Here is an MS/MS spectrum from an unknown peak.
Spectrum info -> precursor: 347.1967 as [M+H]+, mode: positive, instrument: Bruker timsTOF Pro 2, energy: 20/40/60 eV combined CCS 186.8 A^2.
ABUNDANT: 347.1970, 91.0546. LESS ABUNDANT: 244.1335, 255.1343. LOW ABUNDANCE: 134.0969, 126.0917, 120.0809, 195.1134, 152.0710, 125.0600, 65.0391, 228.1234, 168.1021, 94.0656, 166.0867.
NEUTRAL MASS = 346.1893
PRECURSOR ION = C19H27N2O4+
FRAGMENTS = 255.1343 C12H19N2O4+; 244.1335 C15H18NO2+; 91.0546 C7H7+
NEUTRAL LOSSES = C7H8 (toluene) to 255.1343
DIAGNOSTIC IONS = 91.0546 = benzyl/tropylium
FORMULA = C19H26N2O4
RDBE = 8
GROUPS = ester, amide, methoxy, tertiary amine, benzene ring, pyrrolidine
SMILES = COC(=O)C(C)NC(=O)C1CN(Cc2ccccc2)CC12CCOC2
